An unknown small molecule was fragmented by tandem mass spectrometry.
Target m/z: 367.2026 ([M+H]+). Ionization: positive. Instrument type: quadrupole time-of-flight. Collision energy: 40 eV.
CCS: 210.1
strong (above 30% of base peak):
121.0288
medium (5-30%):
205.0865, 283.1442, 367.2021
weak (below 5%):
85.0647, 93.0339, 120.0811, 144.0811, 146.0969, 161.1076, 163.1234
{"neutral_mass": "366.1943", "fragments": "283.1442 C17H19N2O2+, 205.0865 C12H13O3+, 163.1234 C10H15N2+, 121.0288 C7H5O2+, 120.0811 C8H10N+", "formula": "C22H26N2O3", "smiles": "O=C(c1ccc(OC2CCOCC2)cc1)N1CCC(c2ccncc2)CC1"}
